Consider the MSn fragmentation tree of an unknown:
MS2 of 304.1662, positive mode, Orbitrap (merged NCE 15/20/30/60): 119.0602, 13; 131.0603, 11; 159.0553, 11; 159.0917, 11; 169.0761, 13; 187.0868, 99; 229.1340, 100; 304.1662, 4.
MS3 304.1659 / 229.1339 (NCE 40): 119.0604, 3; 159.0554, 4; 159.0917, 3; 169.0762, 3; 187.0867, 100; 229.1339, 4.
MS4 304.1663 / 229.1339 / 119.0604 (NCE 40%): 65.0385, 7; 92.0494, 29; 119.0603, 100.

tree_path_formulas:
C16H22N3O3+, minus C2H5NO2 gives C14H17N2O+, minus C7H10O gives C7H7N2+
{"adduct": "[M+H]+", "formula": "C16H21N3O3", "class": "Benzodiazines", "smiles": "C(C)Cn1c(=O)c(CCCOC(=O)NC)nc2ccccc21", "name": "Bamaquimast"}
